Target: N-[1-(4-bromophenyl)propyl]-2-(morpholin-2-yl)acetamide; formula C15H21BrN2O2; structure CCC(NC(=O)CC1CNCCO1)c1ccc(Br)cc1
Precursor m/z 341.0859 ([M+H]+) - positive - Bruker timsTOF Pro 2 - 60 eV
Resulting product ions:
84.045 8
86.061 3
89.040 5
90.048 13
91.055 3
115.055 2
117.071 34
168.966 100
CCS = 179.5
